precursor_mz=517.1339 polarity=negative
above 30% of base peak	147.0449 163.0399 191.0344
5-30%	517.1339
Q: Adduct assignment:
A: [M-H]-
Q: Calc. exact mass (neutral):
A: 518.1424
Q: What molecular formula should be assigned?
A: C25H26O12
Q: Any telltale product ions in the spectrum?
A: 163.0399 = coumarate
Q: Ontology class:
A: Phenylpropanoids and polyketides > Cinnamic acids and derivatives
Q: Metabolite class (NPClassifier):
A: Terpenoids; Monoterpenoids; Iridoids monoterpenoids
Q: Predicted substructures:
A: ester, lactone, phenol, alcohol, glycoside, benzene ring
Q: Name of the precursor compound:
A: 10-O-Coumaroyl-10-O-deacetylasperuloside
Q: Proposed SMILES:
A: O=C(C=Cc1ccc(O)cc1)OCC1=CC2OC(=O)C3=COC(OC4OC(CO)C(O)C(O)C4O)C1C32
Q: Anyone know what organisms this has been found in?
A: Daphniphyllum himalense, Daphniphyllum himalaense, Daphniphyllum angustifolium
Q: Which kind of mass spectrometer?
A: Orbitrap ID-X
Q: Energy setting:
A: 20% (normalized)
